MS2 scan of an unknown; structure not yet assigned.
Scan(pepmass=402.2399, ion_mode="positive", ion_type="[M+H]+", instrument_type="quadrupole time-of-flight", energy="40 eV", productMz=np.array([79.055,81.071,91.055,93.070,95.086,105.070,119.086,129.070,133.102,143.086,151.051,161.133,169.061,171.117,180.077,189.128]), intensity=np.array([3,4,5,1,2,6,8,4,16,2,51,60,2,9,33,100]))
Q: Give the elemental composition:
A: C22H31N3O4
Q: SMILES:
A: O=C(OCC)C(CNC(=O)c1c(C)c(C)n[nH]c1=O)C1C2CC3CC(C2)CC1C3
Q: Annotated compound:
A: ethyl 2-(adamantan-2-yl)-3-[(5,6-dimethyl-3-oxo-2,3-dihydropyridazin-4-yl)formamido]propanoate
